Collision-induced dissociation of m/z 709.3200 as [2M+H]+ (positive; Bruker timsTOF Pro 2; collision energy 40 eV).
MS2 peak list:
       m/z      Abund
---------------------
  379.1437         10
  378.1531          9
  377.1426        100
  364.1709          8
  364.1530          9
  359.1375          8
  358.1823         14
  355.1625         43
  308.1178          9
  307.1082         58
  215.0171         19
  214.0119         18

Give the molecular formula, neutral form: C16H26N4OS2
SMILES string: CC(C)N(C(=O)CSc1nnc(NC2CC2)s1)C1CCCCC1
Best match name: N-cyclohexyl-2-{[5-(cyclopropylamino)-1,3,4-thiadiazol-2-yl]sulfanyl}-N-(propan-2-yl)acetamide
